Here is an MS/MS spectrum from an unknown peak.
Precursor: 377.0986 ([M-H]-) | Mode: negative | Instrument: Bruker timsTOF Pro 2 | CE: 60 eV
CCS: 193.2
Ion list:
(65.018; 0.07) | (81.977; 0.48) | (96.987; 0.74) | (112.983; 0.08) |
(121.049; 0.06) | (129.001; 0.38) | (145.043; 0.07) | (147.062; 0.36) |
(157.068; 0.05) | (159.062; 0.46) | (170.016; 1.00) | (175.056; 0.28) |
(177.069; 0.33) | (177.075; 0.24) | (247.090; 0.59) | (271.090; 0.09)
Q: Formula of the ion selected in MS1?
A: C18H18FN2O4S-
Q: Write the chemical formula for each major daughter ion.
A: 271.090 C15H15N2OS-, 159.062 C11H8F-, 147.062 C10H8F-
Q: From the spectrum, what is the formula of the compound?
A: C18H19FN2O4S
Q: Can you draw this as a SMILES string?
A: CCOC(=O)c1csc(NC(=O)C2(c3ccc(F)cc3)CCOCC2)n1
